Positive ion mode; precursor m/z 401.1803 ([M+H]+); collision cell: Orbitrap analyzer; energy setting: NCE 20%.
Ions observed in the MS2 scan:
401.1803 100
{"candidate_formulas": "C11H23F3N10OS (+0.3 ppm), C21H25FN4OS (-0.7 ppm), C18H26F2N4O2S (-3.6 ppm), C16H29FO10 (-3.6 ppm); 57 CHNOPSFCl formulas within 5 ppm", "formula": "C21H25FN4OS"}
